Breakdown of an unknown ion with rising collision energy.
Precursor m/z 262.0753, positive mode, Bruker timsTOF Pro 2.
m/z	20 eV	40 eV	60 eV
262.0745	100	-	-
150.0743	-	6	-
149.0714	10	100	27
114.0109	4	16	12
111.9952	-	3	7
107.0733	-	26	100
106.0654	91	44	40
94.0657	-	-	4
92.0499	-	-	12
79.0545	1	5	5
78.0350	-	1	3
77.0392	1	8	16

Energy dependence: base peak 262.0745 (C13H13ClN3O+) at low CE -> 107.0733 (C7H9N+) at high CE.
How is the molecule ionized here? [M+H]+. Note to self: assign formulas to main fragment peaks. 149.0714 C8H9N2O+, 114.0109 C5H5ClN+, 107.0733 C7H9N+, 106.0654 C7H8N+, 92.0499 C6H6N+, 77.0392 C6H5+. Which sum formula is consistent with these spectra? C13H12ClN3O. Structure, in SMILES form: Cc1ccc(CNC(=O)c2cc(Cl)ccn2)cn1.
